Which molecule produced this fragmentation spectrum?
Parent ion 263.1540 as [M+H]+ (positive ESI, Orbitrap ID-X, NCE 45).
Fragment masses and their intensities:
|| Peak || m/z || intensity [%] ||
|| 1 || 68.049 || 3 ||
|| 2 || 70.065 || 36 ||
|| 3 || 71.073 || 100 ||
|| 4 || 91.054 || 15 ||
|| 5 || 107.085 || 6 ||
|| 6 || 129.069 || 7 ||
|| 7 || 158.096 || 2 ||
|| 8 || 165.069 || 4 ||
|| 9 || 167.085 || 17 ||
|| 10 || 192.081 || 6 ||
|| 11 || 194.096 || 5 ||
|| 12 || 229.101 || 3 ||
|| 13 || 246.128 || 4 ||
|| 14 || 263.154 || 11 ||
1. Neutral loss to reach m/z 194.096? C4H7N
2. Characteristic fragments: 70.065 = pyrrolinium (proline/pyrrolidine immonium)
3. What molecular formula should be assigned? C18H18N2
4. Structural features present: secondary amine; nitrile; benzene ring; pyrrolidine
5. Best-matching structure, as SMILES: N#CC(c1ccccc1)(c1ccccc1)C1CCNC1
